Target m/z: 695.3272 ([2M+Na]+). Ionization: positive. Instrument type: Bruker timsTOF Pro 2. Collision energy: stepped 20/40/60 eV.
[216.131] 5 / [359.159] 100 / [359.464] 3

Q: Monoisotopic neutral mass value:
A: 336.1699
Q: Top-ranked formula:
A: C18H20N6O
Q: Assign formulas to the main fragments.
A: 359.159 C18H20N6NaO+
